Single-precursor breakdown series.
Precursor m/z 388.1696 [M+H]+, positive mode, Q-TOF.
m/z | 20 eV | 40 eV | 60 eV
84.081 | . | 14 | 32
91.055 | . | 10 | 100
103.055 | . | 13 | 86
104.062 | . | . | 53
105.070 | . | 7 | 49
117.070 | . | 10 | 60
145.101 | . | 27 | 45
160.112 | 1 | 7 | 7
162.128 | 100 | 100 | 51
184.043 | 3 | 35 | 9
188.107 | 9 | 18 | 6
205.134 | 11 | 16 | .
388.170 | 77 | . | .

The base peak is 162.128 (C11H16N+) when the collision energy is low and 91.055 (C7H7+) when it is high.
{"formula": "C20H25N3O3S", "smiles": "CC(NC(=O)N1CCC(c2ccccc2)CC1)c1cccc(S(N)(=O)=O)c1"}
